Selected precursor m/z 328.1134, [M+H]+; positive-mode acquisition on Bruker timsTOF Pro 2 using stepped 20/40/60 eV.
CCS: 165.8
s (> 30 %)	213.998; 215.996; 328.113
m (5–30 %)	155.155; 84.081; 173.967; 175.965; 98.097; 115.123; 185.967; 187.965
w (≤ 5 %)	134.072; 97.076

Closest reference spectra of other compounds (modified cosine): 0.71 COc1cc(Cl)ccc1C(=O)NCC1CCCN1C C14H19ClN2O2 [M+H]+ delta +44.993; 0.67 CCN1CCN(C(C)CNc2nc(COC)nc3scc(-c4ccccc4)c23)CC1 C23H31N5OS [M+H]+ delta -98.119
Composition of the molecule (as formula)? C13H22BrN5
Structural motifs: tertiary amine, piperazine, pyrimidine, aryl bromide
Identity: 5-bromo-N-[2-(4-ethylpiperazin-1-yl)propyl]pyrimidin-4-amine
SMILES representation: CCN1CCN(C(C)CNc2ncncc2Br)CC1
